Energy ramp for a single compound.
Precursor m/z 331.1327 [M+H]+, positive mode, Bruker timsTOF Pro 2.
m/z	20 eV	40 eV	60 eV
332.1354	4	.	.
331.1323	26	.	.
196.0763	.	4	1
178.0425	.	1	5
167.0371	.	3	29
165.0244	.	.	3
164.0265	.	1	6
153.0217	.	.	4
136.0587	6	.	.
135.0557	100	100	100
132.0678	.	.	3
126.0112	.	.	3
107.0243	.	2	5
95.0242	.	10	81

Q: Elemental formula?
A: C17H19ClN4O
Q: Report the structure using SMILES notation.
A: CN1CCCN(C(=O)c2cnn(C3CC3)c2)c2cc(Cl)ccc21
